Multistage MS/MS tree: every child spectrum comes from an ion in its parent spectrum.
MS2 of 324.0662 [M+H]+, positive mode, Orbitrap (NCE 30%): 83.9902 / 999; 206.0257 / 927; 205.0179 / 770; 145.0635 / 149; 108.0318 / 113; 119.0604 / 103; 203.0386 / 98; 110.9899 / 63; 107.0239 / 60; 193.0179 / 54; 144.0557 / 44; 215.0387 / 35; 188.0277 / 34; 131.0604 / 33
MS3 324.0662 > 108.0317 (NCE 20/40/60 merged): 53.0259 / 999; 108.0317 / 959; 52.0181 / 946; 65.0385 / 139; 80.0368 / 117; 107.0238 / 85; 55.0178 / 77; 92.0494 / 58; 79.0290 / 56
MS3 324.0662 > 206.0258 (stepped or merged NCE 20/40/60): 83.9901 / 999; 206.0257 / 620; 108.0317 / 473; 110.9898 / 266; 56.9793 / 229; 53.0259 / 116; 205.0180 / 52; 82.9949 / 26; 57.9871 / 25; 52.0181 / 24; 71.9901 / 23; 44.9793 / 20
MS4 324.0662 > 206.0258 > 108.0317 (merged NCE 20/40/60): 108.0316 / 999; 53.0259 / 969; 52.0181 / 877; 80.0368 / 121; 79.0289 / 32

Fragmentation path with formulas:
C14H10N7OS+ -(C6H4N3)-> C8H6N4OS+
{"formula": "C14H9N7OS", "smiles": "n1nc(Cn2nnc3ccccc32)n2nc(-c3ccco3)sc12"}
